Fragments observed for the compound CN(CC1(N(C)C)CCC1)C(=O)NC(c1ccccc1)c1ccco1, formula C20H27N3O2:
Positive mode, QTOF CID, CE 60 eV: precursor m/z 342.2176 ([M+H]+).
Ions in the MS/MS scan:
> 30 %: 127.055	128.063	129.070	157.066
5–30 %: 84.081	112.113	115.055
≤ 5 %: 98.097
Ion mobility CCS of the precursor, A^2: 185.0
